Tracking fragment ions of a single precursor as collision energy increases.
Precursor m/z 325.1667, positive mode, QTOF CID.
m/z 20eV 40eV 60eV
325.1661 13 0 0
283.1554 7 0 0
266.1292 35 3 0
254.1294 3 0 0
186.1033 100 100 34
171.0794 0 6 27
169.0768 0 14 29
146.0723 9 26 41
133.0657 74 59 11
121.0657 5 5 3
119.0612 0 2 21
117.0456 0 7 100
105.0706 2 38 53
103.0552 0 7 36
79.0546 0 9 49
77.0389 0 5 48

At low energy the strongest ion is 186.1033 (C11H12N3+), but at high energy 117.0456 (C7H5N2+) outgrows it.
ADDUCT: [M+H]+
FORMULA: C18H20N4O2
SMILES: CC(=O)NCc1ccc(C2CCCN2c2nccc(C)c2C#N)o1
